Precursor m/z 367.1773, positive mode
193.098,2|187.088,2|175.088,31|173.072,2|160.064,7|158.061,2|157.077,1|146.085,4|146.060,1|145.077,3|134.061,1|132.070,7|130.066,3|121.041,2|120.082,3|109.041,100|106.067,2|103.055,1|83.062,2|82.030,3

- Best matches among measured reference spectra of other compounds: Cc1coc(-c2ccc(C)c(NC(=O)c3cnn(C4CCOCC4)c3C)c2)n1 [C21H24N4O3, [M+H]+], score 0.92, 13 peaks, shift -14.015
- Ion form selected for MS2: [M+H]+
- State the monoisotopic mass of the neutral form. 366.1692
- Which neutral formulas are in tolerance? C20H22N4O3 (+2.3 ppm), C16H30O7S (-3.3 ppm), C10H23ClF4N8 (+8.2 ppm); 62 CHNOPSFCl formulas within 10 ppm
- what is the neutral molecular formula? C20H22N4O3
- Note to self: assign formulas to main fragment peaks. 175.088 C10H11N2O+; 160.064 C9H8N2O+; 146.085 C9H10N2+; 132.070 C8H8N2+; 109.041 C5H5N2O+
- SMILES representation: Cc1ccc(NC(=O)c2cnn(C3CCOCC3)c2C)cc1-c1ncco1
- MS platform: Bruker timsTOF Pro 2
- Collision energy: 60 eV
- Collision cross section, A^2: 197.6
